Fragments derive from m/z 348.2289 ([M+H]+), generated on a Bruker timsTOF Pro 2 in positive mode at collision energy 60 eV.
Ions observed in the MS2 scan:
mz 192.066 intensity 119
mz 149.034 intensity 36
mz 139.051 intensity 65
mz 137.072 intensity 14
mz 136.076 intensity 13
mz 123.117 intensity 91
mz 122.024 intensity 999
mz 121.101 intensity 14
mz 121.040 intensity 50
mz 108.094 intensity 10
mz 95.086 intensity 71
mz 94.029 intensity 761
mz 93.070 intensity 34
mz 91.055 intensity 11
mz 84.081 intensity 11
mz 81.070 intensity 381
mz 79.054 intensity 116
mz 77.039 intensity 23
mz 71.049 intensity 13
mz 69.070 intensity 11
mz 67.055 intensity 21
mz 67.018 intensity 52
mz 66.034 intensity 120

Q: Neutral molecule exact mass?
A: 347.2209
Q: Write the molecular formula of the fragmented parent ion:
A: C19H30N3O3+
Q: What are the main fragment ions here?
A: 192.066 C10H10NO3+, 123.117 C9H15+, 122.024 C6H4NO2+, 95.086 C7H11+, 94.029 C5H4NO+, 81.070 C6H9+, 79.054 C6H7+, 66.034 C4H4N+
Q: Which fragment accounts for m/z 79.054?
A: C6H7+
Q: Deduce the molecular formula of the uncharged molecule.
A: C19H29N3O3
Q: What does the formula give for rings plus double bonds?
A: 7
Q: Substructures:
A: amide; secondary amine; pyridine; piperidine
Q: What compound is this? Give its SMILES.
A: CC1(C)CC(NC(=O)c2ccnc(OC3CCOC3)c2)CC(C)(C)N1
